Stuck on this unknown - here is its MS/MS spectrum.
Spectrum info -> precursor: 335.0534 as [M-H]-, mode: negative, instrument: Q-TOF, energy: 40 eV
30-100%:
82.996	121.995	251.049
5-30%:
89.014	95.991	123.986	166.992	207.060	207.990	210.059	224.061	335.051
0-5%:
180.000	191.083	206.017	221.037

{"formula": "C15H16N2O3S2", "smiles": "O=C(Nc1sccc1C(=O)NCC1CCCO1)c1cccs1"}
